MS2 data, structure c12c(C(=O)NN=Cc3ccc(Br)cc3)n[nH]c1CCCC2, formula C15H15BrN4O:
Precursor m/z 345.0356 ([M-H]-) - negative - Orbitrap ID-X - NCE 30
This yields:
# Short
78.919
# Medium
41.998,121.077,345.036
# Tall
164.083
